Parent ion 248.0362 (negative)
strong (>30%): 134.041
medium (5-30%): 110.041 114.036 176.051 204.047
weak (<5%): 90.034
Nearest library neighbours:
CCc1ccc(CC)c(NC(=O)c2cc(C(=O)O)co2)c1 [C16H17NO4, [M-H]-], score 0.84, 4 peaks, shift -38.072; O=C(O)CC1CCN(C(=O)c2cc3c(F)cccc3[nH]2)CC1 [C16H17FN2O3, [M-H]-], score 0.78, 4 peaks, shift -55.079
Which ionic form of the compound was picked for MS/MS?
[M-H]-
State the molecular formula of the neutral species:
C12H8FNO4
Give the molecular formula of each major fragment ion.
204.047 C11H7FNO2-; 176.051 C10H7FNO-; 110.041 C6H5FN-
Annotated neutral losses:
CO2 (carbon dioxide) to 204.047
Give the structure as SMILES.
O=C(O)c1coc(C(=O)Nc2cccc(F)c2)c1
Instrument:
Bruker timsTOF Pro 2
Energy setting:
stepped 20/40/60 eV
CCS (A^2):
157.9
